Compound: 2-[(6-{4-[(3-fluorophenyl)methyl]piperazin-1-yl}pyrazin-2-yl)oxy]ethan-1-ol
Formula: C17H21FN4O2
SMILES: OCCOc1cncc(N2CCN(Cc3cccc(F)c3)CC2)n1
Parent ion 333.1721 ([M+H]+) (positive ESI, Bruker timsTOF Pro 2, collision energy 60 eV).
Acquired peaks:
- m/z 67.0290: 3 "C3H3N2+"
- m/z 83.0295: 16
- m/z 83.0478: 6
- m/z 83.0605: 4 "C4H7N2+"
- m/z 93.0450: 3 "C5H5N2+"
- m/z 94.0407: 5
- m/z 95.0245: 4 "C4H3N2O+"
- m/z 97.0642: 5
- m/z 109.0455: 100 "C7H6F+"
- m/z 110.0715: 4 "C5H8N3+"
- m/z 112.0510: 12
- m/z 124.0513: 22
- m/z 136.0503: 4 "C6H6N3O+"
- m/z 138.0671: 41
- m/z 150.0669: 5
- m/z 165.0777: 5
- m/z 182.0926: 14 "C8H12N3O2+"
CCS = 177.4
